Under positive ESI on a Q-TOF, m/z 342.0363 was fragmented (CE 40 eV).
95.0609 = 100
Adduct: [M+H]+
Formula: C15H12BrN5
Rdbe: 12
Groups: nitrile; benzene ring; pyridine; pyrazole; aryl bromide
Name: 8-bromo-4-{[(1-methyl-1H-pyrazol-5-yl)methyl]amino}quinoline-3-carbonitrile
Smiles: Cn1nccc1CNc1c(C#N)cnc2c(Br)cccc12
